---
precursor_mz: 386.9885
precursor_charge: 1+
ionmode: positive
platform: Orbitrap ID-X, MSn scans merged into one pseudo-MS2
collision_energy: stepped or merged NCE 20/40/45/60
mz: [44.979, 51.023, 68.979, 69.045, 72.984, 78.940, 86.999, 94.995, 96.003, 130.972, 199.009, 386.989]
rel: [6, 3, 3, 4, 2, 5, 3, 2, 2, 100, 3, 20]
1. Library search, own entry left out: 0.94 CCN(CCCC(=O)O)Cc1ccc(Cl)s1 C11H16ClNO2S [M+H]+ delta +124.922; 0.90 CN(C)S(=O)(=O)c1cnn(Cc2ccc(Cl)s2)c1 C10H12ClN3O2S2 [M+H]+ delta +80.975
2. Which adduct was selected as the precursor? [M+H]+
3. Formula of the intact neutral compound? C16H13Cl3N2OS
4. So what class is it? Benzene and substituted derivatives / Benzylethers
5. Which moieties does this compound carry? benzene ring, thiophene, imidazole, aryl chloride
6. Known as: Tioconazole
7. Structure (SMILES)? Clc1ccc(C(Cn2ccnc2)OCc2ccsc2Cl)c(Cl)c1
